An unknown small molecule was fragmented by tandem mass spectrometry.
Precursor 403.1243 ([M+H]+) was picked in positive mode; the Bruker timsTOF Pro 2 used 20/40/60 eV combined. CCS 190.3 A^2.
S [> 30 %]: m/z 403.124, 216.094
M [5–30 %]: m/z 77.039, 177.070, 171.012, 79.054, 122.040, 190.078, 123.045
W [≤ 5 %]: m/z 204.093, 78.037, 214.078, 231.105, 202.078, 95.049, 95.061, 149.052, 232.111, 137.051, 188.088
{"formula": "C19H19FN4O3S", "smiles": "COc1ccccc1S(=O)(=O)NC1CCc2nnc(-c3ccc(F)cc3)n2C1"}
